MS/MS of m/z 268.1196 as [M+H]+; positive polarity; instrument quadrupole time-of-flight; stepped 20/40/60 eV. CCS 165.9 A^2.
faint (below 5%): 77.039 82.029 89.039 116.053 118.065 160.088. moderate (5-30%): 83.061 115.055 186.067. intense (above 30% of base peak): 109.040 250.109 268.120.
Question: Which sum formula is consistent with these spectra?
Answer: C14H13N5O
Question: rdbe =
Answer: 11
Question: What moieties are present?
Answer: amide, benzene ring, pyrazole
Question: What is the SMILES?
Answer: Cn1cc(C(=O)Nc2cc(-c3ccccc3)n[nH]2)cn1
Question: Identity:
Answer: 1-methyl-N-(3-phenyl-1H-pyrazol-5-yl)-1H-pyrazole-4-carboxamide
